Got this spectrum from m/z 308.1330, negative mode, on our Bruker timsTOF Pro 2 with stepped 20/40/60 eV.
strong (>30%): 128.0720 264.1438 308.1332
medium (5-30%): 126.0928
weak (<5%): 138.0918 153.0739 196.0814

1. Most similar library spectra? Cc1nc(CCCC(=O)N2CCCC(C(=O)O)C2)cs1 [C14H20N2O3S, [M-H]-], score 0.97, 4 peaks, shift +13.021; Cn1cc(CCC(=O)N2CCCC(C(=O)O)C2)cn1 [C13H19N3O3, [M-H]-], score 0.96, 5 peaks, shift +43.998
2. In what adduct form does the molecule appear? [M-H]-
3. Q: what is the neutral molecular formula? C16H23NO3S
4. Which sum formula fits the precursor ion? C16H22NO3S-
5. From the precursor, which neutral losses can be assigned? CO2 (carbon dioxide) to 264.1438
6. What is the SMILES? Cc1cc(CCCC(=O)N2CCCC(C(=O)O)C2)c(C)s1
